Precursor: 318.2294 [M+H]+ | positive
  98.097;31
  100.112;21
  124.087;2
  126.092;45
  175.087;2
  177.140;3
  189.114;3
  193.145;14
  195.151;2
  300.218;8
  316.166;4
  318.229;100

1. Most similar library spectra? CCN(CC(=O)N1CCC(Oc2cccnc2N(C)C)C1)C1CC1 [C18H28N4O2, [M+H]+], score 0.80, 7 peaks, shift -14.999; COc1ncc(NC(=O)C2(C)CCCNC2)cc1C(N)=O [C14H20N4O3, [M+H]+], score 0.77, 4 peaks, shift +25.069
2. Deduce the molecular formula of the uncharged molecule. C17H27N5O
3. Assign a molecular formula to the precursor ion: C17H28N5O+
4. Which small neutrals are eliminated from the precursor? H2O (water) to 300.218
5. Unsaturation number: 7
6. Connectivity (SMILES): CCN(CC(=O)N1CCC(N(C)Cc2ncccn2)C1)C1CC1
7. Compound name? 2-[cyclopropyl(ethyl)amino]-1-(3-{methyl[(pyrimidin-2-yl)methyl]amino}pyrrolidin-1-yl)ethan-1-one
8. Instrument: Bruker timsTOF Pro 2
9. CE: 20 eV
10. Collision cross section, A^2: 178.5
